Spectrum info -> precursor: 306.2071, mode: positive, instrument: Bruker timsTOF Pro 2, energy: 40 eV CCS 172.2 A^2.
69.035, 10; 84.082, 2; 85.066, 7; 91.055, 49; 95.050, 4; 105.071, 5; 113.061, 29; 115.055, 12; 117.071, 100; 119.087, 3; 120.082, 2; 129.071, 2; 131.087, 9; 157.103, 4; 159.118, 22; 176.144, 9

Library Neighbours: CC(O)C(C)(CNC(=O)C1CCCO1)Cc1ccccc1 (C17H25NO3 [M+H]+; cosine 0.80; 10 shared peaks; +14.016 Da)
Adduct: [M+H]+
Neutral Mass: 305.1991
Formula: C18H27NO3
Precursor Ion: C18H28NO3+
Groups: amide, alcohol, benzene ring
Name: N-(2-benzyl-3-hydroxy-2-methylbutyl)-2-methyloxolane-3-carboxamide
Smiles: CC1OCCC1C(=O)NCC(C)(Cc1ccccc1)C(C)O
